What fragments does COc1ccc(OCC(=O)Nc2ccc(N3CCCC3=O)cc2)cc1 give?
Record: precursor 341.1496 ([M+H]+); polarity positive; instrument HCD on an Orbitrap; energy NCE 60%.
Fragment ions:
105.057 ... 0.11
109.064 ... 0.18
133.052 ... 0.37
174.091 ... 0.55
176.094 ... 0.12
177.102 ... 0.12
189.102 ... 0.18
217.097 ... 1.00
